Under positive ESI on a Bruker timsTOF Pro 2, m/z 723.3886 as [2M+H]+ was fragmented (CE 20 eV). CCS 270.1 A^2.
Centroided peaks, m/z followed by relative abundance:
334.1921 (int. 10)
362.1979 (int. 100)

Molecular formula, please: C21H23N5O. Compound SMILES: C#CCCC1(CCC(=O)Nc2ccc(-c3ncc4n3CCCC4)cc2)N=N1.
